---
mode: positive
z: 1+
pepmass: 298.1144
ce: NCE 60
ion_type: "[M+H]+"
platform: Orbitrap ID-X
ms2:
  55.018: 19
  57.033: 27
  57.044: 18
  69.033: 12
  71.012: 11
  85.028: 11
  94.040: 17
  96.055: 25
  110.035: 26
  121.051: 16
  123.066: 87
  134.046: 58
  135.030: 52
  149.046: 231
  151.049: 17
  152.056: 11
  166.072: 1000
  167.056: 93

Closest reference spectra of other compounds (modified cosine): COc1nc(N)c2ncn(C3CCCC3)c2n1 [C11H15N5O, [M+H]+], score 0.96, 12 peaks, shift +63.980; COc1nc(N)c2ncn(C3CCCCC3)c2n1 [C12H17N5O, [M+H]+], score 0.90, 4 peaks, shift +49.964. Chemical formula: C11H15N5O5. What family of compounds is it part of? Nucleosides, nucleotides, and analogues > Purine nucleosides. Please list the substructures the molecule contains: alcohol, methoxy, imidazole, pyrimidine. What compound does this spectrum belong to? Spongosine. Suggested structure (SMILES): COc1nc(N)c2ncn(C3OC(CO)C(O)C3O)c2n1. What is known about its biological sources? Vibrio harveyi.
